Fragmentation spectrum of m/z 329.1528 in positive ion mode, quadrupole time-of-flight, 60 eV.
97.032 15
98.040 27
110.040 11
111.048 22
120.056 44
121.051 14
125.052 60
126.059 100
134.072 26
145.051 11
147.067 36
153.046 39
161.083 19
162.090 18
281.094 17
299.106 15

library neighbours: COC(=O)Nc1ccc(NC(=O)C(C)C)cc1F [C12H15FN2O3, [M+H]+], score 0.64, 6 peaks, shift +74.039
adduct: [M+H]+
formula: C16H17FN6O
precursor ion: C16H18FN6O+
fragments: 299.106 C14H12FN6O+; 281.094 C14H10FN6+; 153.046 C7H6FN2O+; 126.059 C6H7FN2+; 125.052 C6H6FN2+; 111.048 C6H6FN+; 98.040 C5H5FN+; 97.032 C5H4FN+
groups: amide; pyridine; pyrimidine; aryl fluoride
smiles: c1cnc(F)cc1CNC(=O)c1cc(C(C)(C)C)n2ncnc2n1
name: 7-tert-butyl-N-[(2-fluoropyridin-4-yl)methyl]-[1,2,4]triazolo[1,5-a]pyrimidine-5-carboxamide
